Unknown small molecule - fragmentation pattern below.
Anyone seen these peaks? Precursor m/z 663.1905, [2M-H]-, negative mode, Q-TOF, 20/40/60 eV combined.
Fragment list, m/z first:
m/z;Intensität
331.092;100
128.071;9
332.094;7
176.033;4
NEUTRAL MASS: 332.0984
PRECURSOR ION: C28H29F6N4O8-
FRAGMENTS: 176.033 C7H5F3NO-; 128.071 C6H10NO2-
FORMULA: C14H15F3N2O4
RDBE: 7
GROUPS: carboxylic acid; amide; pyridine; piperidine; trifluoromethyl
SMILES: O=C(O)C1CCN(C(=O)Cn2cccc(C(F)(F)F)c2=O)CC1
